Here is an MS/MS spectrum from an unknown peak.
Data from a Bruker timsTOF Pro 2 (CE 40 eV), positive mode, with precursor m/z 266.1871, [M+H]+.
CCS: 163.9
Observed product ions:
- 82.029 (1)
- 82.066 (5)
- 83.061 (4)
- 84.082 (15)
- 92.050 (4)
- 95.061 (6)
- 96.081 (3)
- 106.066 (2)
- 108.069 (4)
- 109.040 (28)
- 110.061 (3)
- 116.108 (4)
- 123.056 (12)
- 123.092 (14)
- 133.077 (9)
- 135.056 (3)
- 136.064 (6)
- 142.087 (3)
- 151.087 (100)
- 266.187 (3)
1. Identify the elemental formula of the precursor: C14H24N3O2+
2. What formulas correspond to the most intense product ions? 151.087 C8H11N2O+, 133.077 C8H9N2+, 123.092 C7H11N2+, 109.040 C5H5N2O+, 84.082 C5H10N+
3. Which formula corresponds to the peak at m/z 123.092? C7H11N2+
4. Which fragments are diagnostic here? 84.082 = tetrahydropyridinium (piperidine type)
5. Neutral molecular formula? C14H23N3O2
6. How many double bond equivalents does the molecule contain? 5
7. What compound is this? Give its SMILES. COC1CCCN(C(=O)c2c(C)n[nH]c2C(C)C)C1
